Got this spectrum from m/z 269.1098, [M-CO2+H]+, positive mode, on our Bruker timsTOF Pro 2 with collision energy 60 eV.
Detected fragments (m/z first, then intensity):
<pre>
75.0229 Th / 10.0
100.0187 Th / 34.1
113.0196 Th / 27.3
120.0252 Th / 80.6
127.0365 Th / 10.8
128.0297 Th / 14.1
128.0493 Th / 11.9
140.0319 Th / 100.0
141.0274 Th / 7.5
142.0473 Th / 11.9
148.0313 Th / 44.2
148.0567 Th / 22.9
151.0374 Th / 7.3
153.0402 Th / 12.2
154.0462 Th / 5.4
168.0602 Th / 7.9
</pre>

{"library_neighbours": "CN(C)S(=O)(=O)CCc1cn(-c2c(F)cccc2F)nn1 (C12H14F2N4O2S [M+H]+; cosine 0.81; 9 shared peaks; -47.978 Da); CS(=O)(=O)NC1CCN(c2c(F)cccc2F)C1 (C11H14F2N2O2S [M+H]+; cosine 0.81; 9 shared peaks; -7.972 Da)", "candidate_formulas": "C14H14F2N2O4 (+0.6 ppm), C15H10F2N6 (-3.7 ppm), C25H12 (-5.0 ppm), C14H17ClF4O (+6.2 ppm), C13H17F4O2P (+6.8 ppm); 58 CHNOPSFCl formulas within 10 ppm", "formula": "C14H14F2N2O4", "fragments": "153.0402 C8H5F2N+, 148.0313 C9H5FO+, 140.0319 C7H4F2N+, 113.0196 C6H3F2+, 100.0187 C7H2N+", "smiles": "CC(C(=O)O)C(=O)NC1CC(=O)N(c2c(F)cccc2F)C1"}
